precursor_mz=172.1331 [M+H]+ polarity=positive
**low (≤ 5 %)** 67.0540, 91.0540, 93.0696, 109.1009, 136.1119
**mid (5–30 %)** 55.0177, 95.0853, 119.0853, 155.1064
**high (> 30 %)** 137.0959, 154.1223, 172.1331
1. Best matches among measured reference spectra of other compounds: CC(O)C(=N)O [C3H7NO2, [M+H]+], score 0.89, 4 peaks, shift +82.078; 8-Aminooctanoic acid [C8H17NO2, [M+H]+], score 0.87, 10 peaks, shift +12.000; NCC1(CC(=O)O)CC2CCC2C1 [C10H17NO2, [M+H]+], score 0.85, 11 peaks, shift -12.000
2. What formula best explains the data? C9H17NO2
3. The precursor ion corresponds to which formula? C9H18NO2+
4. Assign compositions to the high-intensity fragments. 155.1064 C9H15O2+, 154.1223 C9H16NO+, 137.0959 C9H13O+, 119.0853 C9H11+, 95.0853 C7H11+
5. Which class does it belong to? Amino acids, peptides, and analogues
6. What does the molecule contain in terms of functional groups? carboxylic acid; primary amine
7. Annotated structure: NCC1(CC(=O)O)CCCCC1
8. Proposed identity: gabapentin
9. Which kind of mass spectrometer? Orbitrap ID-X
10. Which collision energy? NCE 20%
